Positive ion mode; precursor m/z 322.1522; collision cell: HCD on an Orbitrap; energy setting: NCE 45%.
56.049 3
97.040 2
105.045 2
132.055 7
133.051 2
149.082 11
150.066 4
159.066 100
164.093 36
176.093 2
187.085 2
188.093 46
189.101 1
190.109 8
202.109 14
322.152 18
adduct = [M+H]+
candidate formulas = C15H15N9 (-0.4 ppm), C13H24ClN3O4 (-1.9 ppm), C8H21F2N5O6 (-3.3 ppm), C12H16FN9O (-3.9 ppm); 14 CHNOPSFCl formulas within 5 ppm
formula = C15H15N9
fragments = 202.109 C10H12N5+; 188.093 C9H10N5+; 164.093 C7H10N5+; 159.066 C8H7N4+; 149.082 C7H9N4+
smiles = CN(c1ncnc2c1ncn2C)C1CN(c2nccnc2C#N)C1
